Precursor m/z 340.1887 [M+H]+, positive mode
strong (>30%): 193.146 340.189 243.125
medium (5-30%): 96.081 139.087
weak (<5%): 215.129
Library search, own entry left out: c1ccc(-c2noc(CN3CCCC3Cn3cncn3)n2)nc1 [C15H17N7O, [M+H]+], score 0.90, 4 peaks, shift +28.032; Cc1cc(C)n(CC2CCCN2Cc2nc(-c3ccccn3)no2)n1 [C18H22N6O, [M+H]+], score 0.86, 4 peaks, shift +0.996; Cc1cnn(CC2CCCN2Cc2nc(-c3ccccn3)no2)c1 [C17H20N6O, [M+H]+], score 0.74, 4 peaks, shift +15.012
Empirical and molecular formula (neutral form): C17H21N7O
Exam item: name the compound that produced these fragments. 2-[5-({2-[(3,5-dimethyl-1H-1,2,4-triazol-1-yl)methyl]pyrrolidin-1-yl}methyl)-1,2,4-oxadiazol-3-yl]pyridine
Structural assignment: Cc1nc(C)n(CC2CCCN2Cc2nc(-c3ccccn3)no2)n1
Instrument: Bruker timsTOF Pro 2
Collision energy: 20 eV
Collision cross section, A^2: 170.1
